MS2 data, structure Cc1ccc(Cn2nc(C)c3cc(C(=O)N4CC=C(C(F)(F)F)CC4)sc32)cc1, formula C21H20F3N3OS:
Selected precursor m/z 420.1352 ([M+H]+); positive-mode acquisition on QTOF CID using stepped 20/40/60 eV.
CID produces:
strong (>30%): 105.071
medium (5-30%): 77.039 79.055 420.137
weak (<5%): 103.055 165.012 178.048
